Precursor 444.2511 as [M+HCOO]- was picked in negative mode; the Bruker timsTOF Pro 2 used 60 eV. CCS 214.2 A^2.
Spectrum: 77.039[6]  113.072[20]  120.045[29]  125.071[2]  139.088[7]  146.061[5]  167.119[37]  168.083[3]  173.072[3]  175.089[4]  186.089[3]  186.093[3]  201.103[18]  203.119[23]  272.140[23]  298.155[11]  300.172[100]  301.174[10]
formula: C23H33N3O3
smiles: CC(C)(C)CC(=O)N1CCCC1C(=O)NC1CCN(C(=O)c2ccccc2)CC1
